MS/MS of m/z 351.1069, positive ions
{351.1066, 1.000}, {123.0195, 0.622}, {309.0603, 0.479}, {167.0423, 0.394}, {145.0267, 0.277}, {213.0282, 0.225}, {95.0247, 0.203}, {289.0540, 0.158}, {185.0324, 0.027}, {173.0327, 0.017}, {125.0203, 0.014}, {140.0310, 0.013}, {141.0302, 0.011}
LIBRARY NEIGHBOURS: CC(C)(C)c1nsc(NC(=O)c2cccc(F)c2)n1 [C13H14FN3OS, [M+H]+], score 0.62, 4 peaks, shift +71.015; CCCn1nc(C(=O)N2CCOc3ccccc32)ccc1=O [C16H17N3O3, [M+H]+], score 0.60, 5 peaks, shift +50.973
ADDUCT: [M+H]+
NEUTRAL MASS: 350.0991
FORMULA: C16H13F3N4O2
PRECURSOR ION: C16H14F3N4O2+
FRAGMENTS: 309.0603 C13H8F3N4O2+; 289.0540 C13H7F2N4O2+; 213.0282 C9H4F3N2O+; 145.0267 C7H4F3+
NEUTRAL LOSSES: C3H6 (propene) to 309.0603
SMILES: CCCn1nc(-c2nc(-c3cccc(C(F)(F)F)c3)no2)ccc1=O
INSTRUMENT: Bruker timsTOF Pro 2
COLLISION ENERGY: 20/40/60 eV combined
CCS: 188.4
